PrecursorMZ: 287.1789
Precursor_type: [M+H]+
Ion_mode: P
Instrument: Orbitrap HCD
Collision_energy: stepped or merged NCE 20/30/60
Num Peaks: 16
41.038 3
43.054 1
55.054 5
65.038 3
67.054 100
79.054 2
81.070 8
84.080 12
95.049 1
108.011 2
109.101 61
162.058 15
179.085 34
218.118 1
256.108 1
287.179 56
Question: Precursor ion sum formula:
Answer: C14H27N2O2S+
Question: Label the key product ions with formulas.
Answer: 179.085 C6H15N2O2S+; 162.058 C6H12NO2S+; 109.101 C8H13+; 84.080 C5H10N+; 67.054 C5H7+
Question: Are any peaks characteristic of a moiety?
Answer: 84.080 = tetrahydropyridinium (piperidine type)
Question: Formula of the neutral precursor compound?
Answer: C14H26N2O2S
Question: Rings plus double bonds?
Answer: 3
Question: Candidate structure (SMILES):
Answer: C1CCC(NC2CCC23CCCC3)CN1S(C)(=O)=O
